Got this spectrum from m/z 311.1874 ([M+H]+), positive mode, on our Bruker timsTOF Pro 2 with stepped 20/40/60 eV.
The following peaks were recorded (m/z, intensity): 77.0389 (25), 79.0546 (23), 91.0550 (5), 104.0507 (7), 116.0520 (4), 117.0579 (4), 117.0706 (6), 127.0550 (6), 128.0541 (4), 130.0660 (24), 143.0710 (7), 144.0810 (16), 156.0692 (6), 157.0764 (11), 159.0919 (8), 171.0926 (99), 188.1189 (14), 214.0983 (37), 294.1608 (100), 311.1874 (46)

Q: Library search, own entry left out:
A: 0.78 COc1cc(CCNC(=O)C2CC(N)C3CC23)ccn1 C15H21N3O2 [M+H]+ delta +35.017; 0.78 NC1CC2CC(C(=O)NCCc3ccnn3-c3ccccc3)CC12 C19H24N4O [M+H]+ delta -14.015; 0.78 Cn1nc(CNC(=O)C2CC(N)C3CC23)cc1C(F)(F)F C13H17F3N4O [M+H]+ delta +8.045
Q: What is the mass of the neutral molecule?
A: 310.1794
Q: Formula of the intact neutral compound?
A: C18H22N4O
Q: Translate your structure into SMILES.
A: c1cccc(-n2nccc2CCNC(=O)C2CC(N)C3CC23)c1
